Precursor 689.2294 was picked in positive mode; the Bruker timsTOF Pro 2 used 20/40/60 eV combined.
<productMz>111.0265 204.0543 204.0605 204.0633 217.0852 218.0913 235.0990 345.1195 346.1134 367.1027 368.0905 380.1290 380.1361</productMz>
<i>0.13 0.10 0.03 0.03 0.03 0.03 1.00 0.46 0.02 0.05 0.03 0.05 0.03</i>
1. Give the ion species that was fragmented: [2M+H]+
2. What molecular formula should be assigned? C17H17FN4OS
3. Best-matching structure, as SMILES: Cc1nc(C(=O)N(C)C(C)c2cccs2)nn1-c1ccc(F)cc1
